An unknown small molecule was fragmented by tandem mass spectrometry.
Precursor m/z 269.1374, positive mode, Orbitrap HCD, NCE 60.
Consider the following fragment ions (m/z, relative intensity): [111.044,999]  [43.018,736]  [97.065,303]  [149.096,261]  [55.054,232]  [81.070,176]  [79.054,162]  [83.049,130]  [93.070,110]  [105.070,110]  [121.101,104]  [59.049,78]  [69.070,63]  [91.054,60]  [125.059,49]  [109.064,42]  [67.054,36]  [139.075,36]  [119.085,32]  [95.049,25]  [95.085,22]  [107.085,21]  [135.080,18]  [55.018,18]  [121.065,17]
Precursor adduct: [M+H-H2O]+. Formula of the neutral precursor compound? C14H22O6. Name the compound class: Fatty Acyls / Fatty alcohols. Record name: methyl 2-ethyl-4-[(3R,4R,5S)-5-hydroxy-4,5-dimethyl-2-oxooxolan-3-yl]-2-methyl-3-oxobutanoate. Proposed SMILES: CCC(C)(C(=O)CC1C(=O)OC(C)(O)C1C)C(=O)OC. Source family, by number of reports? Pleosporaceae.
